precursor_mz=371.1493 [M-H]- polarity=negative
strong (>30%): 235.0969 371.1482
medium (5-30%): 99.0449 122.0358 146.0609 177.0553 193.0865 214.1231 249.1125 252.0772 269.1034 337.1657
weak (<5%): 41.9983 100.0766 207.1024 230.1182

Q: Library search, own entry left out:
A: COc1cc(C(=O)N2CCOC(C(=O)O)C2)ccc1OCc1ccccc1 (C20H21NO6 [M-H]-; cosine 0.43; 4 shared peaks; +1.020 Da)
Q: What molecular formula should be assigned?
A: C21H24O6
Q: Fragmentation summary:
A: 235.0969 C13H15O4-; 193.0865 C11H13O3-; 99.0449 C5H7O2-
Q: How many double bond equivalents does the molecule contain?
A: 10
Q: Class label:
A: Diarylheptanoids / Linear diarylheptanoids
Q: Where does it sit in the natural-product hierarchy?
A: Shikimates and Phenylpropanoids > Diarylheptanoids
Q: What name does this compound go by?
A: Tetrahydrocurcumin
Q: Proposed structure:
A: COc1cc(CCC(=O)CC(=O)CCc2ccc(O)c(OC)c2)ccc1O
Q: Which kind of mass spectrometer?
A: Orbitrap ID-X
Q: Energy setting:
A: NCE 20
